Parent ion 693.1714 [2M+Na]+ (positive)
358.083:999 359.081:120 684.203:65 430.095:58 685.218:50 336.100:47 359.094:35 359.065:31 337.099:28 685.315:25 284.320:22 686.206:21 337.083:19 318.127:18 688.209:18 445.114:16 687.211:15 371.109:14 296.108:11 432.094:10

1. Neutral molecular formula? C15H14FN3O5
2. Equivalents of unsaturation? 10
3. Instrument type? Bruker timsTOF Pro 2
4. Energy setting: 20 eV
5. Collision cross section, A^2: 240.1
